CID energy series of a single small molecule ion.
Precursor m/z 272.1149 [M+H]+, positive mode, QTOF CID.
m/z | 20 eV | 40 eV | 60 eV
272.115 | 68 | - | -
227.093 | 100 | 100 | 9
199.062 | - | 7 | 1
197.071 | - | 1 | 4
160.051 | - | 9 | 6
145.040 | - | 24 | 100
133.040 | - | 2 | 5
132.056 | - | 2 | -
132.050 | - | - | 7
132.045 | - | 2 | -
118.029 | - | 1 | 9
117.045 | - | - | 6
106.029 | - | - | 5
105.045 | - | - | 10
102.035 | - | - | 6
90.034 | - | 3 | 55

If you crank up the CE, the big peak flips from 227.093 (C12H11N4O+) to 145.040 (C8H5N2O+).
1. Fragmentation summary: 227.093 C12H11N4O+; 145.040 C8H5N2O+; 90.034 C6H4N+
2. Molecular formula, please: C13H13N5O2
3. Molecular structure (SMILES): NC(=O)C(=O)Nc1ccc(-c2nc(C3CC3)n[nH]2)cc1
